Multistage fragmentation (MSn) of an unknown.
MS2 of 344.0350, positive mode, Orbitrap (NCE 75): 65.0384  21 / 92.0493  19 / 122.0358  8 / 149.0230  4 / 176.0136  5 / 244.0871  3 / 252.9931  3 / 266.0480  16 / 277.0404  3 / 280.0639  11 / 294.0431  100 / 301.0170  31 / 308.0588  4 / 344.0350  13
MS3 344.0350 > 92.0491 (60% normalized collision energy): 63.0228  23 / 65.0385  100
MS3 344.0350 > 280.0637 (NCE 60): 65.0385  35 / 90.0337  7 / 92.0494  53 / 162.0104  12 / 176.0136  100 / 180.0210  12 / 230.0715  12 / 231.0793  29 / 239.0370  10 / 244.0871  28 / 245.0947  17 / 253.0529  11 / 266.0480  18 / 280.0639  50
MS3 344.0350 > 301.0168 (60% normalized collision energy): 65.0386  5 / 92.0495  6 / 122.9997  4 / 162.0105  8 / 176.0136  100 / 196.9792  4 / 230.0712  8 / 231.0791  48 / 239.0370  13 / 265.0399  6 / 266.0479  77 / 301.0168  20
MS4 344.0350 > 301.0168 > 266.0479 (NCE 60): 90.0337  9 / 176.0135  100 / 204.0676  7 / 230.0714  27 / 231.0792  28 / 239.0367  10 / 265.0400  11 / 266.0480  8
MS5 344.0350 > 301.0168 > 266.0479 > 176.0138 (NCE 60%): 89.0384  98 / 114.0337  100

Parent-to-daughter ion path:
C17H12Cl2N3O+ -(CHClO)-> C16H11ClN3+
1. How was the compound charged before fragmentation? [M+H]+
2. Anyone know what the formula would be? C17H11Cl2N3O
3. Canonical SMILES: Cn1c(=O)c(-c2nc3ccccc3[nH]2)c(Cl)c2cc(Cl)ccc21
4. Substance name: 3-(1H-benzimidazol-2-yl)-4,6-dichloro-1-methyl-2(1H)-quinolinone
